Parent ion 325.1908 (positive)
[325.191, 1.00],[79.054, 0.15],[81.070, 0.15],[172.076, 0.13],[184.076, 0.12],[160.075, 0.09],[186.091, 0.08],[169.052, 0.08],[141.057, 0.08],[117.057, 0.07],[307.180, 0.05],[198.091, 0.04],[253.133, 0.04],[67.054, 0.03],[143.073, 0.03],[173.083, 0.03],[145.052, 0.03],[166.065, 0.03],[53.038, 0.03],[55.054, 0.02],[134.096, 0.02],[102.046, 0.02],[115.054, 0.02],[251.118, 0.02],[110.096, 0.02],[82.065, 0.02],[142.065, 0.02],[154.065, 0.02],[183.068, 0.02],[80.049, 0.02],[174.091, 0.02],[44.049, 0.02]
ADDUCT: [M+H]+
CANDIDATE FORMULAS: C20H24N2O2 (-0.8 ppm), C12H28N4O4S (+1.2 ppm), C12H26ClFN6O (-1.7 ppm), C15H25ClN6 (+1.9 ppm), C14H30Cl2N4 (-3.8 ppm); 13 CHNOPSFCl formulas within 5 ppm
FORMULA: C20H24N2O2
RDBE: 10
CLASS: Cinchona alkaloids
SMILES: C1C(C=C)C2CCN1C(C(O)c1ccnc3ccc(OC)cc13)C2
INSTRUMENT: Orbitrap ID-X, MSn scans merged into one pseudo-MS2
COLLISION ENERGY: merged NCE 20/40/45/60
